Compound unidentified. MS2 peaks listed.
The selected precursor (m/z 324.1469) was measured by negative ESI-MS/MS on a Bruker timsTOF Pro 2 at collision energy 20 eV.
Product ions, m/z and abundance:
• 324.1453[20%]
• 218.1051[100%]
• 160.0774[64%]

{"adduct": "[M-H]-", "fragments": "160.0774 C10H10NO-", "formula": "C17H19N5O2", "rdbe": "11", "smiles": "CC(NC(=O)NCc1nnc2n1CCC2)c1cc2ccccc2o1"}
